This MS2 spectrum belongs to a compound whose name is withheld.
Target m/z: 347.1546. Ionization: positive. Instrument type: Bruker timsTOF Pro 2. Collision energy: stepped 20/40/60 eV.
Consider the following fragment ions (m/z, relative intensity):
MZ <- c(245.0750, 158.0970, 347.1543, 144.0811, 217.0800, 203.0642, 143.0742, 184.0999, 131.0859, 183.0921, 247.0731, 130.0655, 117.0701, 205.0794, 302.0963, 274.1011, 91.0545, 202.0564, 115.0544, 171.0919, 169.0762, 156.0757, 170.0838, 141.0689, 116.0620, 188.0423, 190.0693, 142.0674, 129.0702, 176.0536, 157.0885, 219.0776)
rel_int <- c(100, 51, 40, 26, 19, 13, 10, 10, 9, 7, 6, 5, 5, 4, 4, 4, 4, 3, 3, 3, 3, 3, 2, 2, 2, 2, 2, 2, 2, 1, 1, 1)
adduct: [M+H]+
formula: C17H22N4O2S
groups: amide, thioether, benzene ring, imidazole
name: 2-(2-{[1-(2,4-dimethylphenyl)-1H-imidazol-2-yl]sulfanyl}acetamido)-N-ethylacetamide
smiles: S(CC(=O)NCC(=O)NCC)c1nccn1-c1ccc(C)cc1C
